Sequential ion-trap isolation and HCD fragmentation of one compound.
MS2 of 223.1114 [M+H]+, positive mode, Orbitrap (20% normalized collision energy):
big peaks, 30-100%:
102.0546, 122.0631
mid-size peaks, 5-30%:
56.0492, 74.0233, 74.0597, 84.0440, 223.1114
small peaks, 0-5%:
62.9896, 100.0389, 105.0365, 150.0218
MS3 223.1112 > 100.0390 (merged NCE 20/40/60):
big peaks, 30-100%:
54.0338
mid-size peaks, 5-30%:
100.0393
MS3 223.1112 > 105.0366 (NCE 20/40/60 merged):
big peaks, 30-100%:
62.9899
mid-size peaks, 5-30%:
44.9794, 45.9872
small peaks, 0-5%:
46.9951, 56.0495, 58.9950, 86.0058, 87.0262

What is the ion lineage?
C8H19N2O3S+ -(C4H13NOS)-> C4H6NO2+
C8H19N2O3S+ -(C4H10N2O2)-> C4H9OS+
formula	C8H18N2O3S
class	Amino acids, peptides, and analogues
name	l-buthionine sulfoximine
smiles	CCCCS(=N)(=O)CCC(N)C(=O)O
